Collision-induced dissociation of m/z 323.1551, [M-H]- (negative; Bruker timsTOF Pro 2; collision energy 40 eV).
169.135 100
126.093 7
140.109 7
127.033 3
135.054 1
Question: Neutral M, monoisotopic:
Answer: 324.1620
Question: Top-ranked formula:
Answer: C15H24N4O2S
Question: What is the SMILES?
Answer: Cc1ncsc1CNC(=O)NCCNC(=O)CC1CCCC1
